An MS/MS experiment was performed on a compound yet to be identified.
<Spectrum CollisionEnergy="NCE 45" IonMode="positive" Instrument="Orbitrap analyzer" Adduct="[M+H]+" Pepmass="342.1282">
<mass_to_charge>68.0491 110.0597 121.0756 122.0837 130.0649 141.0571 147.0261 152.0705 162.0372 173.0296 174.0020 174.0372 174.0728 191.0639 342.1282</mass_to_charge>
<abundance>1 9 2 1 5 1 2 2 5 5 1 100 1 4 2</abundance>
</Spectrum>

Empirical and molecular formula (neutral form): C18H19N3O2S
In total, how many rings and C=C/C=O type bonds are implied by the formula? 11
Substructure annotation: amide, pyridine, thiophene
Suggested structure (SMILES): Cc1noc(C)c1CCC(=O)NCc1cccnc1-c1cccs1
